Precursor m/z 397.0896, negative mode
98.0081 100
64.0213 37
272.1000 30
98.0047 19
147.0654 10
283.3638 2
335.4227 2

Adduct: [M+HCOO]-
Candidate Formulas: C16H20N2O3S2 (-0.4 ppm), C15H20Cl2F2N2O (-1.9 ppm), C11H23F2O6PS (-2.0 ppm), C11H17F5N2O3S (+9.6 ppm); 120 CHNOPSFCl formulas within 10 ppm
Formula: C16H20N2O3S2
Rdbe: 8
Smiles: Cc1cnc(C(C)(C)NC(=O)c2cccc(CS(C)(=O)=O)c2)s1
Name: 3-(methanesulfonylmethyl)-N-[2-(5-methyl-1,3-thiazol-2-yl)propan-2-yl]benzamide
Instrument: Bruker timsTOF Pro 2
Collision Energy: 60 eV
Ccs: 194.1
